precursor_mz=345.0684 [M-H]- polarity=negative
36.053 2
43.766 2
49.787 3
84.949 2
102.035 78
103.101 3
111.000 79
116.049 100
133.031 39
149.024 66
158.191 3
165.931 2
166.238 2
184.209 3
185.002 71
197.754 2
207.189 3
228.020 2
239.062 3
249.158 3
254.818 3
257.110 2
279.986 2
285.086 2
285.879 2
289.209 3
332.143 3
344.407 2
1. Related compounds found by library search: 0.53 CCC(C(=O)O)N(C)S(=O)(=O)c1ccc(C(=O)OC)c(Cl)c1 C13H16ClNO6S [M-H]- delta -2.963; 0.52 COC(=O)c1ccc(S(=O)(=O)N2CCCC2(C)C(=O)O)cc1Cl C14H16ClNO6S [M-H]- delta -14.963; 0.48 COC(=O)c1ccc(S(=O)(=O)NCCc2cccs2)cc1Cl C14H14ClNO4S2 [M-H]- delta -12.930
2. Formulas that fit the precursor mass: C14H19ClN2O4S (+0.8 ppm), C12H15FN4O5S (+2.8 ppm), C10H17F2N2O7P (+4.4 ppm); 114 CHNOPSFCl formulas within 10 ppm
3. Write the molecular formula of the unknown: C14H19ClN2O4S
4. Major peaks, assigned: 133.031 C5H9O2S-; 111.000 C6H4Cl-
5. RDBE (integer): 6
6. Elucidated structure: COC(=O)c1ccc(S(=O)(=O)NCC2CCCNC2)cc1Cl
7. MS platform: Bruker timsTOF Pro 2
8. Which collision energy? 60 eV
9. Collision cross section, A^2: 183.1
